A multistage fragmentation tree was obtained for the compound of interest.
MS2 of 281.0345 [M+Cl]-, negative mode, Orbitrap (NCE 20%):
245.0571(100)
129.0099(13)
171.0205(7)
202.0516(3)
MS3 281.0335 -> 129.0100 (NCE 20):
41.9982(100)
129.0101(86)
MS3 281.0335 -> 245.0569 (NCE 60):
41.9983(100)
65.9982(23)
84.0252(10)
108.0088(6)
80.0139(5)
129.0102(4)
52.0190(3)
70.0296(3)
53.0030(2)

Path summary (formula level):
C9H11ClFN2O5- -(C5H9ClO3)-> C4H2FN2O2-
C9H11ClFN2O5- -(ClH)-> C9H10FN2O5-
Molecular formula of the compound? C9H11FN2O5. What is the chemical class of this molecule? 5-deoxyribonucleosides. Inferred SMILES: CC1OC(n2cc(F)c(=O)[nH]c2=O)C(O)C1O. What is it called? doxifluridine.
